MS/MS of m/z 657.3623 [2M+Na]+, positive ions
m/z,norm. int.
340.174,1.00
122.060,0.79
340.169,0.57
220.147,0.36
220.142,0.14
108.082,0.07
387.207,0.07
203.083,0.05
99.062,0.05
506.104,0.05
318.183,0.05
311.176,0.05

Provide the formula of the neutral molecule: C16H23N5O2
Parent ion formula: C32H46N10NaO4+
Groups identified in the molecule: amide; tertiary amine; piperazine
Connectivity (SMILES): c1(CC)nc(CN2CCN(C(=O)c3ccc(C)n3C)CC2)no1
MS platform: Bruker timsTOF Pro 2
Collision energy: 20/40/60 eV combined
Collision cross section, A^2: 255.9
